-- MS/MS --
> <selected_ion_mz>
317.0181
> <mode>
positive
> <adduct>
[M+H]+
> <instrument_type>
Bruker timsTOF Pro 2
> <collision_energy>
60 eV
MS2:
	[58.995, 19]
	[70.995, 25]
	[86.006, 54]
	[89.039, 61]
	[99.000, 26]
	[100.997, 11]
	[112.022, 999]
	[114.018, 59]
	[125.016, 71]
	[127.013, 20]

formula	C12H13ClN2O2S2
smiles	Cc1cccc(Cl)c1S(=O)(=O)NC(C)c1nccs1
name	2-chloro-6-methyl-N-[(1S)-1-(1,3-thiazol-2-yl)ethyl]benzene-1-sulfonamide
